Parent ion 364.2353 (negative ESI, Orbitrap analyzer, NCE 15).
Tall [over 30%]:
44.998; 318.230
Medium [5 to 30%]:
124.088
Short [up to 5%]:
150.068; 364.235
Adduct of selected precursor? [M+HCOO]-. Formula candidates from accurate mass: C17H29N5O (-0.4 ppm), C16H33NO5 (+3.8 ppm), C14H30FN5O2 (-3.9 ppm); 4 CHNOPSFCl formulas within 5 ppm. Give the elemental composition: C17H29N5O. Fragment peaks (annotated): 318.230 C17H28N5O-, 124.088 C6H10N3-. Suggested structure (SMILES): c1c(CC)n[nH]c1CNC(=O)NC1CCN(C2CCCC2)CC1.
